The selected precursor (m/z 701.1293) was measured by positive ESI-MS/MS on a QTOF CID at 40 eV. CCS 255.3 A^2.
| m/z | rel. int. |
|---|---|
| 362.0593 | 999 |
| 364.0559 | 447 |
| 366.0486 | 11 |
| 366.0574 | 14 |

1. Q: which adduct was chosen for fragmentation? [2M+Na]+
2. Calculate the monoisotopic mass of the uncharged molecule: 339.0696
3. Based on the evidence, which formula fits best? C16H18ClNO3S
